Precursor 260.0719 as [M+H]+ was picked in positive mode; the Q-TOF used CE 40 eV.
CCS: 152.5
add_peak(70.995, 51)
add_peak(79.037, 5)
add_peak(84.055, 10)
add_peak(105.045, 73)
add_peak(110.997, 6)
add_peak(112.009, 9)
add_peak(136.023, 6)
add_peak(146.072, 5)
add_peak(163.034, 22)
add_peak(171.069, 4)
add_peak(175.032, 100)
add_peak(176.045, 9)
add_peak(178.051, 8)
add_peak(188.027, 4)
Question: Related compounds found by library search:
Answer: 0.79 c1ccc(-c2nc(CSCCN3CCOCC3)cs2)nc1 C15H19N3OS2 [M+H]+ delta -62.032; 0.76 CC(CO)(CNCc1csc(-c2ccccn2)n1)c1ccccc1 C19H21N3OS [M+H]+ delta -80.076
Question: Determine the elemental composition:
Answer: C10H9N7S
Question: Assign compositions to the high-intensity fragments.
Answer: 188.027 C9H6N3S+, 175.032 C9H7N2S+, 163.034 C8H7N2S+, 112.009 C4H4N2S+
Question: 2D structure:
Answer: c1ccc(-c2nc(CNc3nnn[nH]3)cs2)nc1
